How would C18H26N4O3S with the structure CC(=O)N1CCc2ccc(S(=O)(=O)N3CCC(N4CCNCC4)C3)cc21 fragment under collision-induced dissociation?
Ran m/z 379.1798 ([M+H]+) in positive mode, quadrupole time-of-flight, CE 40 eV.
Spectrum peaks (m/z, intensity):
```
	87.092 12 (C4H11N2+)
	118.066 18 (C8H8N+)
	125.108 14 (C7H13N2+)
	127.111 9
	160.076 100 (C10H10NO+)
	224.038 20 (C10H10NO3S+)
	293.096 9 (C14H17N2O3S+)
	379.181 60 (C18H27N4O3S+)
```
Ion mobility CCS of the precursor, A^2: 184.7
